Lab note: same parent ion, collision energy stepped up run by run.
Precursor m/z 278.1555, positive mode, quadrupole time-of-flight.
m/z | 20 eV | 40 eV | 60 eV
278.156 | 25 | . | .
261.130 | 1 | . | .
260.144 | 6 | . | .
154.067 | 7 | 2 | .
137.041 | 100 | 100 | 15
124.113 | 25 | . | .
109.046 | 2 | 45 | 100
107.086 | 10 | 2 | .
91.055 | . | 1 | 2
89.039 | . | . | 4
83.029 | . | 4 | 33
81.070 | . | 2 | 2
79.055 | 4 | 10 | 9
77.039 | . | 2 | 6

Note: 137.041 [C8H6FO+] is the top peak at low CE, replaced by 109.046 [C7H6F+] once the energy is high.
1. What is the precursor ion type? [M+H]+
2. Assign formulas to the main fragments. 137.041 C8H6FO+, 124.113 C8H14N+, 109.046 C7H6F+, 79.055 C6H7+
3. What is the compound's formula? C16H20FNO2
4. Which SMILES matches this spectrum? C1CC2CC1C(CO)C2NC(=O)c1ccc(F)cc1C
